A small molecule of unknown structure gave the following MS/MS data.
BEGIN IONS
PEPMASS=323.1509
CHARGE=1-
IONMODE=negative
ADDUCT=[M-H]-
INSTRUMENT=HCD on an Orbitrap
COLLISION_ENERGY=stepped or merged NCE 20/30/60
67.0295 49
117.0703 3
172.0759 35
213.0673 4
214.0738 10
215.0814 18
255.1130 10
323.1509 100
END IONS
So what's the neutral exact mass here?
324.1586
Which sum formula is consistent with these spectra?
C18H20N4O2
Functional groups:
amide; benzene ring; imidazole
Structure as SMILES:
Cc1ccc(-c2cc(CC(=O)NCCCn3ccnc3)no2)cc1
